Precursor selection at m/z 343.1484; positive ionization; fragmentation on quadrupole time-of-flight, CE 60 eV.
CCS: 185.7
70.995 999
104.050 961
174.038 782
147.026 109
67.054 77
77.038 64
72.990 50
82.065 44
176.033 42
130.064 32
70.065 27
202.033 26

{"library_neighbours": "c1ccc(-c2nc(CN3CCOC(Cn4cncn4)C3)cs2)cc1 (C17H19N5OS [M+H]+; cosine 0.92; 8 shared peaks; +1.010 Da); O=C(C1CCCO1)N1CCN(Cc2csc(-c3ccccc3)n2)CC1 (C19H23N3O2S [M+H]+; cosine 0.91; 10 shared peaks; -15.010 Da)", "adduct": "[M+H]+", "candidate_formulas": "C17H16F2N6 (+2.0 ppm), C19H22N2O2S (+2.7 ppm), C8H19F5N6O3 (-8.1 ppm), C14H27ClO7 (-10.0 ppm); 66 CHNOPSFCl formulas within 10 ppm", "formula": "C19H22N2O2S", "diagnostic_ions": "77.038 = phenyl", "smiles": "O=C(Cc1csc(-c2ccccc2)n1)N(CC1CC(O)C1)C1CC1", "name": "N-cyclopropyl-N-[(3-hydroxycyclobutyl)methyl]-2-(2-phenyl-1,3-thiazol-4-yl)acetamide"}
